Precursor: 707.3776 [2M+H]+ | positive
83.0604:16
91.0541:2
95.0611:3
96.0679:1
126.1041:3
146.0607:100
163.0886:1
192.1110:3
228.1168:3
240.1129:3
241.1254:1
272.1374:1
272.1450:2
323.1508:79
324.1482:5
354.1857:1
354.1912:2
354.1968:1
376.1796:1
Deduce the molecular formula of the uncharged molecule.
C19H23N5O2
For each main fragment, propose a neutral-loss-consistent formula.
323.1508 C18H19N4O2+; 146.0607 C9H8NO+; 83.0604 C4H7N2+
Which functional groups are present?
lactam; methoxy; secondary amine; nitrile; benzene ring; imidazole
Enter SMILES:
COc1ccc(CNC2CCC(=O)N(C)C2c2nccn2C)cc1C#N
Instrument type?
Bruker timsTOF Pro 2
Which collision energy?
60 eV
CCS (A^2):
256.0
